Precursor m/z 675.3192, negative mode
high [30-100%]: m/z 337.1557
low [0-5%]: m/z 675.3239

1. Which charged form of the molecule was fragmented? [2M-H]-
2. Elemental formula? C20H22N2O3
3. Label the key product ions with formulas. 337.1557 C20H21N2O3-
4. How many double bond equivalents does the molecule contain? 11
5. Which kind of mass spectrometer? Bruker timsTOF Pro 2
6. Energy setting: 20 eV
7. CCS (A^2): 264.2
